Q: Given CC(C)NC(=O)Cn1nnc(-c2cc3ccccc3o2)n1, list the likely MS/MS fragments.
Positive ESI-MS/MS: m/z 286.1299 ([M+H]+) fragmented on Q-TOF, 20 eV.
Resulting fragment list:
Product m/z & Relative intensity \\
286.1303 & 100 \\
243.1136 & 19 \\
216.0770 & 2 \\
215.1191 & 6 \\
201.0666 & 44 \\
188.0833 & 3 \\
158.0623 & 3 \\
144.0455 & 7 \\
143.0932 & 7 \\
100.0764 & 65 \\
